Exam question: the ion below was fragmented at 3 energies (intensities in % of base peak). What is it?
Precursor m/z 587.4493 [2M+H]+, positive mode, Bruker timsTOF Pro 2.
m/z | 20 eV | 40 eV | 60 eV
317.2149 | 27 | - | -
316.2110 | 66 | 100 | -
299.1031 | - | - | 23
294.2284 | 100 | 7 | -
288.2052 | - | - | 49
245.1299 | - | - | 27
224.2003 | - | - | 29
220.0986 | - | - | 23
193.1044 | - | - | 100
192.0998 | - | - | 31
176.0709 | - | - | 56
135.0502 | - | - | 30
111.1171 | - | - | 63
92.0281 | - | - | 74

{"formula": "C15H27N5O", "smiles": "CC(C)N(CCc1nn[nH]n1)C(=O)C1CCCCCCC1"}
